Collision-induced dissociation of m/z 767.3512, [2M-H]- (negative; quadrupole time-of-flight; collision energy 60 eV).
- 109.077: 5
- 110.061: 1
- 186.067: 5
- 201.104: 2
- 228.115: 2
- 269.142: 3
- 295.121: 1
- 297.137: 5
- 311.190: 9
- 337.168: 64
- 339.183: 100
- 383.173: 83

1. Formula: C20H24N4O4
2. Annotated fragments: 339.183 C19H23N4O2-; 337.168 C19H21N4O2-; 311.190 C18H23N4O-; 297.137 C16H17N4O2-; 269.142 C15H17N4O-; 186.067 C10H8N3O-; 109.077 C6H9N2-
3. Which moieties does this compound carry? carboxylic acid; amide; benzene ring; piperidine; pyrazole
4. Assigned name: 1-{3-[1-(propan-2-yl)-1H-pyrazole-3-amido]benzoyl}piperidine-2-carboxylic acid
5. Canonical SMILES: C(=O)(c1cccc(NC(=O)c2ccn(C(C)C)n2)c1)N1CCCCC1C(=O)O
